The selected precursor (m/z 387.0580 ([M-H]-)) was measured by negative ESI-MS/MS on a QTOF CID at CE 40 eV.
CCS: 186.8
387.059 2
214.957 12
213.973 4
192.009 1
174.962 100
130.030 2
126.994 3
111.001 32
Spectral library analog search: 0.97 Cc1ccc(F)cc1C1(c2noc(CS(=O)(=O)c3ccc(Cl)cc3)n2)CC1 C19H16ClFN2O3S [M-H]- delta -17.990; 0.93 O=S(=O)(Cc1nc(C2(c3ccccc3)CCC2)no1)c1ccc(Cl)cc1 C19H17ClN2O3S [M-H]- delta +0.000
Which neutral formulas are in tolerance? C19H17ClN2O3S (+1.1 ppm), C11H15F3N4O6S (-3.0 ppm), C8H17Cl2F3N6O4 (+3.2 ppm); 212 CHNOPSFCl formulas within 10 ppm
Best-fit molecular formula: C19H17ClN2O3S
What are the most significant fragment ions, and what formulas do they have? 174.962 C6H4ClO2S-; 111.001 C6H4Cl-
Best-matching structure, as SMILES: C1CCC(c2noc(CS(=O)(=O)c3ccc(Cl)cc3)n2)c2ccccc21
